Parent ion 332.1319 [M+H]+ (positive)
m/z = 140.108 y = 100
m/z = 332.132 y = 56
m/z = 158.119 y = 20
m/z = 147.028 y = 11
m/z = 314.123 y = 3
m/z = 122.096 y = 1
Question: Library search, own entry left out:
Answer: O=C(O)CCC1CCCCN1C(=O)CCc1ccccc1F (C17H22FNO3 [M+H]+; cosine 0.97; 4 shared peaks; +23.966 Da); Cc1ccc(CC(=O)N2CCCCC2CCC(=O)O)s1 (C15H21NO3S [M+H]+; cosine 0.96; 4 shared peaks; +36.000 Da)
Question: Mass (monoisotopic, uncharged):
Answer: 331.1242
Question: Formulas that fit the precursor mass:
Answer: C18H21NO3S (+1.2 ppm), C8H22FN7O2S2 (-4.3 ppm), C14H20F2N3O2P (-4.5 ppm), C17H24Cl2FN (-7.1 ppm), C8H16F3N7O4 (+9.2 ppm); 55 CHNOPSFCl formulas within 10 ppm
Question: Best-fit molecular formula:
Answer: C18H21NO3S
Question: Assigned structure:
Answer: O=C(O)CCC1CCCCN1C(=O)Cc1csc2ccccc12
Question: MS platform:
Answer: Bruker timsTOF Pro 2
Question: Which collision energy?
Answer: 20 eV
Question: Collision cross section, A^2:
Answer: 175.0
